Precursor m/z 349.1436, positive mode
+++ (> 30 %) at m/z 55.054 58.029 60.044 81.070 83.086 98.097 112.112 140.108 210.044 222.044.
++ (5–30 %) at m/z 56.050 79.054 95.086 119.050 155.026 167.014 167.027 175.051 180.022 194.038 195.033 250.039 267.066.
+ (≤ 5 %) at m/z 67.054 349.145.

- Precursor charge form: [M+H]+
- Elemental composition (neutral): C17H21ClN4O2
- Determine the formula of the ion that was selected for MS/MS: C17H22ClN4O2+
- Give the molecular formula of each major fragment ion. 222.044 C10H9ClN3O+, 140.108 C8H14NO+, 112.112 C7H14N+, 98.097 C6H12N+, 83.086 C6H11+, 81.070 C6H9+, 58.029 C2H4NO+, 55.054 C4H7+
- Give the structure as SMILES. COc1cc(-c2cn(CC(=O)NC3CCCCC3)nn2)ccc1Cl
- MS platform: Orbitrap ID-X
- CE: 45% (normalized)
